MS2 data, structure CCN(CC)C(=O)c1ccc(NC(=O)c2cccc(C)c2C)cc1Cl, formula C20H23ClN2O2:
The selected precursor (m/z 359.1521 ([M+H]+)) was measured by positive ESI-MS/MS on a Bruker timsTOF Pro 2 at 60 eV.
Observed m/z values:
strong (>30%): 105.0707 [C8H9+] 133.0659 [C9H9O+]
medium (5-30%): 77.0389 [C6H5+] 79.0546 103.0550 [C8H7+]
weak (<5%): 72.0450 [C3H6NO+]
CCS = 194.6
